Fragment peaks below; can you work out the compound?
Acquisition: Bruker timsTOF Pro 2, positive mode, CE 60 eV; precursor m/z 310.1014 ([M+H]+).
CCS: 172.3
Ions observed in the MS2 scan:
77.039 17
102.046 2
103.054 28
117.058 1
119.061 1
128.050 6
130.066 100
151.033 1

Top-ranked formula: C17H15N3OS. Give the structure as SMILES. Cc1sc(NC(=O)Cc2c[nH]c3ccccc23)c(C#N)c1C.
